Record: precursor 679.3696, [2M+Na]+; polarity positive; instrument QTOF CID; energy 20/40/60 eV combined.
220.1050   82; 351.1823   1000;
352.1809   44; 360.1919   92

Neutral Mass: 328.1899
Formula: C18H24N4O2
Smiles: c1cc(C2OCCC2C(=O)N(C)c2ncccc2C)n(C(C)C)n1
